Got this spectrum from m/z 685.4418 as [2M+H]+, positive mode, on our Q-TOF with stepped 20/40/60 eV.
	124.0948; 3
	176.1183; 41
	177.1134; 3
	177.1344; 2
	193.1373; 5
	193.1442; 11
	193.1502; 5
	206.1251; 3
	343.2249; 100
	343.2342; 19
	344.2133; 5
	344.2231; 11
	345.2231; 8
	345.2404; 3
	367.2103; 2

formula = C18H26N6O
groups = amide; pyrrolidine; pyrazole
smiles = Cc1nn(C)c(C)c1CC(=O)N1CCCC1c1ccc(N(C)C)nn1
name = 1-{2-[6-(dimethylamino)pyridazin-3-yl]pyrrolidin-1-yl}-2-(1,3,5-trimethyl-1H-pyrazol-4-yl)ethan-1-one
